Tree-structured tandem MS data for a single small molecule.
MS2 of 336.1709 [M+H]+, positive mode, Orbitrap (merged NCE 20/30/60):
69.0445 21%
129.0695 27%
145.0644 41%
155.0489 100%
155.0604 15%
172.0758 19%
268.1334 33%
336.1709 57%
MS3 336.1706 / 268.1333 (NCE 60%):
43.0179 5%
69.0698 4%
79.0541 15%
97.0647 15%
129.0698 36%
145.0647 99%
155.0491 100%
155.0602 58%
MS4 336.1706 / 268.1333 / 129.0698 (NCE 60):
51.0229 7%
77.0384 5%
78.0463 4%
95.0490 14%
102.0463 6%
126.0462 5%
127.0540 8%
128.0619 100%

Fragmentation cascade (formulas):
C20H22N3O2+, minus C3H4N2 gives C17H18NO2+, minus C7H9NO2 gives C10H9+
1. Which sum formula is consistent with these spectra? C20H21N3O2
2. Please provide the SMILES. O=C(NC1CC(Cn2ccnc2)CC1O)c1ccc2ccccc2c1
